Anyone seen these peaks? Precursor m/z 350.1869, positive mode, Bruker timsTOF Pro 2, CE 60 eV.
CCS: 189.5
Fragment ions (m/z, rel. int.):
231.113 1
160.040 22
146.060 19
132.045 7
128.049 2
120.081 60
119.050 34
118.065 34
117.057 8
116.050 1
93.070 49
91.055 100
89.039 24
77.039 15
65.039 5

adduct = [M+H]+
formula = C21H23N3O2
groups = amide, urea, benzene ring, pyrrolidine
smiles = O=C(NCc1cccc(C(=O)N2CCCC2)c1)N1Cc2ccccc2C1
name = N-{[3-(pyrrolidine-1-carbonyl)phenyl]methyl}-2,3-dihydro-1H-isoindole-2-carboxamide
